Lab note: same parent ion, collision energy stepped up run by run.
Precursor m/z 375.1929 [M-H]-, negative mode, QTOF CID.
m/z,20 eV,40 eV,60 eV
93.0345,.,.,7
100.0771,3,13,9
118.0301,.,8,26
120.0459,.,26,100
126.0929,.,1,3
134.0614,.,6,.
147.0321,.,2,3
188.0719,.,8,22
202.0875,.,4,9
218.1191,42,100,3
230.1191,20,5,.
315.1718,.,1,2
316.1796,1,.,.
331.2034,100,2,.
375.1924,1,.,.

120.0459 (C7H6NO-) becomes the base peak at high energy, while 331.2034 (C19H27N2O3-) holds that role at low energy.
{"fragments": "331.2034 C19H27N2O3-; 230.1191 C14H16NO2-; 218.1191 C13H16NO2-; 188.0719 C11H10NO2-; 120.0459 C7H6NO-; 118.0301 C7H4NO-; 100.0771 C5H10NO-", "formula": "C20H28N2O5", "smiles": "COc1ccc(C(NC(=O)C2CCCN(C(=O)C(C)(C)C)C2)C(=O)O)cc1"}
